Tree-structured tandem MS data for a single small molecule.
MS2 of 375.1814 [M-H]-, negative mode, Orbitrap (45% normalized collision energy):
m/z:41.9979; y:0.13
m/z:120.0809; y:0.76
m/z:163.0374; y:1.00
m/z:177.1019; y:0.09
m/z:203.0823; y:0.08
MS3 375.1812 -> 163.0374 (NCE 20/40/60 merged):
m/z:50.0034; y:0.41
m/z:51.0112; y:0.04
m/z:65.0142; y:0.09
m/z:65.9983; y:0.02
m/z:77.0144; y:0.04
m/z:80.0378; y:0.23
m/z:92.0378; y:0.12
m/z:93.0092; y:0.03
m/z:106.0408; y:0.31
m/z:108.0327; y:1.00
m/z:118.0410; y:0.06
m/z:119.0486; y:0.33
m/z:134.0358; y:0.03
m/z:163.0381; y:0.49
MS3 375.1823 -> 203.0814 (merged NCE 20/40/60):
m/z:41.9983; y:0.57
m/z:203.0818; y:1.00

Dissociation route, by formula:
C22H23N4O2- -(C15H18N)-> C7H5N3O2-
C22H23N4O2- -(C11H12N2)-> C11H11N2O2-
Give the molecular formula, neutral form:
C22H24N4O2
Can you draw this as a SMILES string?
Cc1cccc(C)c1NC(=O)CNC(=O)c1cnn(Cc2ccccc2)c1C
